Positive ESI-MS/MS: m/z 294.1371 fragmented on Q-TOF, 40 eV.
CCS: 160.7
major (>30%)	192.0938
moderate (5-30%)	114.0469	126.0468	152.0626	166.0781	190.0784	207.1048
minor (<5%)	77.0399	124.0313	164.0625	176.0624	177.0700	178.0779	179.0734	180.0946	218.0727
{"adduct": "[M+H]+", "neutral_mass": "293.1288", "precursor_ion": "C13H17FN5O2+", "fragments": "192.0938 C10H11FN3+; 190.0784 C10H9FN3+; 166.0781 C8H9FN3+; 152.0626 C7H7FN3+; 126.0468 C5H5FN3+", "formula": "C13H16FN5O2", "rdbe": "8", "groups": "alcohol, piperidine, pyrimidine, aryl fluoride", "smiles": "Cc1noc(CC2(O)CCCN(c3ncc(F)cn3)C2)n1"}
